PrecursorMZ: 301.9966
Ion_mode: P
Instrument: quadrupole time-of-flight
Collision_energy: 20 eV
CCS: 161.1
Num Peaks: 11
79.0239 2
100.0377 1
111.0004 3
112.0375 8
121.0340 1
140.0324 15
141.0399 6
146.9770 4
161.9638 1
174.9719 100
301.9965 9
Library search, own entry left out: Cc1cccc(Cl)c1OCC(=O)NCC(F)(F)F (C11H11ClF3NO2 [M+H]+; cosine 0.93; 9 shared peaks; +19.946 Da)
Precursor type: [M+H]+
Give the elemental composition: C10H8Cl2F3NO2
What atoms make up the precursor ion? C10H9Cl2F3NO2+
Which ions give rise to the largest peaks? 141.0399 C4H6F3NO+; 140.0324 C4H5F3NO+; 112.0375 C3H5F3N+
Give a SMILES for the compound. O=C(COc1cc(Cl)ccc1Cl)NCC(F)(F)F
